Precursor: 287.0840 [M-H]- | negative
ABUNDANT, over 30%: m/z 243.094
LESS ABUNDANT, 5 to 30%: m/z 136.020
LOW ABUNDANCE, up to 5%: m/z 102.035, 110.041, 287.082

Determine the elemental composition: C15H13FN2O3. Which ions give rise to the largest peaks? 243.094 C14H12FN2O-, 136.020 C7H3FNO-. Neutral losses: CO2 (carbon dioxide) to 243.094. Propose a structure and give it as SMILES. CNc1ccccc1C(=O)Nc1ccc(F)c(C(=O)O)c1. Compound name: 2-fluoro-5-[2-(methylamino)benzamido]benzoic acid. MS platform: Bruker timsTOF Pro 2. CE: 20 eV. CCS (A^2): 238.7.
